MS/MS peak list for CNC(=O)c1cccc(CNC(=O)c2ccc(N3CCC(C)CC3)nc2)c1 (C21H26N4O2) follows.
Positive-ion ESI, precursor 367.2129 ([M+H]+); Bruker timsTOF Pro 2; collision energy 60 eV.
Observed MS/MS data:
major (30-100%): m/z 91.0548 [C7H7+]	119.0495 [C8H7O+]	203.1183 [C12H15N2O+]
moderate (5-30%): m/z 98.0971 [C6H12N+]	120.0812 [C8H10N+]	133.0403 [C7H5N2O+]	133.0764 [C8H9N2+]	148.0762 [C9H10NO+]	202.0977 [C11H12N3O+]	294.1246 [C17H16N3O2+]	308.1402 [C18H18N3O2+]
